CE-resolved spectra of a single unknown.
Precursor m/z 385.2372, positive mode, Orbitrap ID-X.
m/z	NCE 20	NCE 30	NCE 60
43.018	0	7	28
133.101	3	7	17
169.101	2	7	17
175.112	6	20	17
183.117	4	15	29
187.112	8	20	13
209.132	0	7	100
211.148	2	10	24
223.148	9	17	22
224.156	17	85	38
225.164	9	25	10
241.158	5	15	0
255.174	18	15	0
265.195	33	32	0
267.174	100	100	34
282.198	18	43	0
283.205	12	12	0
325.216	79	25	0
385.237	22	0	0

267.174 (C19H23O+) dominates at low energy and 209.132 (C16H17+) at high energy.
{"adduct": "[M+H]+", "fragments": "325.216 C22H29O2+; 283.205 C20H27O+; 282.198 C20H26O+; 267.174 C19H23O+; 265.195 C20H25+; 255.174 C18H23O+; 241.158 C17H21O+; 225.164 C17H21+", "formula": "C24H32O4", "smiles": "CC12CCC3C(C=C(C)C4=CC(=O)CCC43C)C1CCC2(OC(C)=O)C(C)=O", "name": "Megestrol acetate"}
